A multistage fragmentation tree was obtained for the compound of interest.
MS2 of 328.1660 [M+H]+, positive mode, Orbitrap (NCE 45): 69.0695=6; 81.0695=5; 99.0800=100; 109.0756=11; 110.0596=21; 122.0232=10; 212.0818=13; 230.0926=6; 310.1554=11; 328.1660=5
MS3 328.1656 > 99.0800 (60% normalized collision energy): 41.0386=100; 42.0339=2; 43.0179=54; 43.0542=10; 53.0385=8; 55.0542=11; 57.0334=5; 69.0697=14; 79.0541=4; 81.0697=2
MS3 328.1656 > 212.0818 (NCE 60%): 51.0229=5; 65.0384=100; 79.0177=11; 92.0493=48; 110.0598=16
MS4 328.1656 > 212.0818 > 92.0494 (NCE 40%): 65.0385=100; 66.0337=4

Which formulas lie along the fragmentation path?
C18H22N3O3+ -(C12H11N3O2)-> C6H11O+
C18H22N3O3+ -(C6H12O2)-> C12H10N3O+ -(C6H4N2O)-> C6H6N+
Give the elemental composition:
C18H21N3O3
Which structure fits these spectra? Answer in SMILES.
Cc1cccc(NC(=O)c2ccc(OCC3CCOCC3)nc2)n1
